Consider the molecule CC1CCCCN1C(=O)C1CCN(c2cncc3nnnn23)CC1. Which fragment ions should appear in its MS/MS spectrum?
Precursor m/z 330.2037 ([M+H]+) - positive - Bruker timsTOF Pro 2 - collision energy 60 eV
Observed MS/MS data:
intense [above 30% of base peak]: 80.050 [C5H6N+]; 94.041; 106.066 [C7H8N+]; 121.052; 121.077 [C7H9N2+]; 133.072; 148.088; 152.108 [C9H14NO+].
